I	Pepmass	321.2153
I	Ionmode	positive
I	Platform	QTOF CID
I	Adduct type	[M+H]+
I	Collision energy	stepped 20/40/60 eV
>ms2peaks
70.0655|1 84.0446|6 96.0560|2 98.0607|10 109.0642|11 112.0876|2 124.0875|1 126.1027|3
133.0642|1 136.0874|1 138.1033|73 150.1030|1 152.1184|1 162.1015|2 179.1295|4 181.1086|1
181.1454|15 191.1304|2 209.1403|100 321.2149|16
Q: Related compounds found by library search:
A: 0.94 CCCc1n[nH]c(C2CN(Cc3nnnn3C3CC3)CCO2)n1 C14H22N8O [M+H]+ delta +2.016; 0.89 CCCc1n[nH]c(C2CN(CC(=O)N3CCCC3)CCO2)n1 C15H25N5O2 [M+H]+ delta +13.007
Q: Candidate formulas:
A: C11H25FN8O2 (-1.3 ppm), C14H24N8O (+2.2 ppm), C14H32N4S2 (+3.7 ppm), C16H30F2N2S (-5.5 ppm), C16H33ClN2S (+8.5 ppm); 15 CHNOPSFCl formulas within 10 ppm
Q: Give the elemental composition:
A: C14H24N8O
Q: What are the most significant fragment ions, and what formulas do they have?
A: 209.1403 C10H17N4O+, 181.1454 C9H17N4+, 138.1033 C7H12N3+
Q: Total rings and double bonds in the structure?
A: 7
Q: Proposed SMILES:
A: [nH]1nc(CCC)nc1C1CN(Cc2nnnn2CCC)CCO1
